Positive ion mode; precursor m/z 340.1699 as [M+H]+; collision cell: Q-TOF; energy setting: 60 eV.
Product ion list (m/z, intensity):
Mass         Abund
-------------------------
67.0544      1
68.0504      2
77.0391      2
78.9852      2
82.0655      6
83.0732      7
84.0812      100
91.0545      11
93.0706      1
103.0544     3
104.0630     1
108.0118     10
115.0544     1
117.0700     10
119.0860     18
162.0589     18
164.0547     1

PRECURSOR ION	C16H26N3O3S+
DIAGNOSTIC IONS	91.0545 = benzyl/tropylium, 84.0812 = tetrahydropyridinium (piperidine type)
FORMULA	C16H25N3O3S
RDBE	6
SMILES	Cc1ccccc1CCNC(=O)NC1CCCN(S(C)(=O)=O)C1
